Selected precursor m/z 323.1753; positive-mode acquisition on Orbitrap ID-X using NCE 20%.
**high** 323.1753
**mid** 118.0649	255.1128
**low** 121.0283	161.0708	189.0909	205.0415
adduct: [M+H]+
neutral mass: 322.1681
formula: C20H22N2O2
fragments: 255.1128 C15H15N2O2+; 161.0708 C9H9N2O+; 121.0283 C7H5O2+; 118.0649 C8H8N+
groups: amide, benzene ring
smiles: O=C(NN=C(C)c1ccccc1)c1ccc(OC2CCCC2)cc1
